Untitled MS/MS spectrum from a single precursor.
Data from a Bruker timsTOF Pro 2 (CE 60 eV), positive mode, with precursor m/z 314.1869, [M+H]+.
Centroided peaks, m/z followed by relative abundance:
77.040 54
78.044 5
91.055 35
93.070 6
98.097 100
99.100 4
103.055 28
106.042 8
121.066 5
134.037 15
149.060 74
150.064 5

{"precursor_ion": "C18H24N3O2+", "diagnostic_ions": "91.055 = benzyl/tropylium; 77.040 = phenyl", "formula": "C18H23N3O2", "groups": "amide, phenol, benzene ring, piperidine, pyrazole", "smiles": "CCc1ccc(C(=O)N2CCC(Cn3cccn3)CC2)c(O)c1"}
